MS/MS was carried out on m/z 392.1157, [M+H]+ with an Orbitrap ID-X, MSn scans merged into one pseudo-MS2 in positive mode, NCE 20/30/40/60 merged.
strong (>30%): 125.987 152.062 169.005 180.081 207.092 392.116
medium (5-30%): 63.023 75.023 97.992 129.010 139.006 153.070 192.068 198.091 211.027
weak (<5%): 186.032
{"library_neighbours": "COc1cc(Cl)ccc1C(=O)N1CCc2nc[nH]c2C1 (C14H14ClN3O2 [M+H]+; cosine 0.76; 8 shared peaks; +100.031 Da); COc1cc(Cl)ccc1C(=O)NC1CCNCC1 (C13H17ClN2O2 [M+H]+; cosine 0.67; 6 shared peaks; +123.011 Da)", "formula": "C22H18ClN3O2", "smiles": "COc1ccc(Cl)cc1C(=O)NN=Cc1ccc2c(c1)c1ccccc1n2C", "name": "5-chloro-2-methoxy-N'-[(9-methyl-9H-carbazol-3-yl)methylene]benzohydrazide"}
